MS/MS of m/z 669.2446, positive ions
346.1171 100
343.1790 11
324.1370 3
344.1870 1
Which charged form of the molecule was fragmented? [2M+Na]+
MolecularFormula: C18H17N3O3
Peak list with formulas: 346.1171 C18H17N3NaO3+
Instrument: Bruker timsTOF Pro 2
Collision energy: 20 eV
Collision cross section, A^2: 250.1
